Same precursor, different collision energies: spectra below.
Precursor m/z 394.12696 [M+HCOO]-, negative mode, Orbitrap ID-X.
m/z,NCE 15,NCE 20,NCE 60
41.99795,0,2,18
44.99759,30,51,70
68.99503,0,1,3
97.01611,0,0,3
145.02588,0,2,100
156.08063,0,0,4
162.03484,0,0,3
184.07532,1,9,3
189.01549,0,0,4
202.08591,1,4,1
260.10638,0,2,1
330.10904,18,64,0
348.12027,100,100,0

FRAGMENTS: 348.12027 C19H17F3NO2-; 41.99795 CNO-
FORMULA: C19H18F3NO2
SMILES: O=C(NCC1(O)CCc2ccccc2C1)c1ccccc1C(F)(F)F
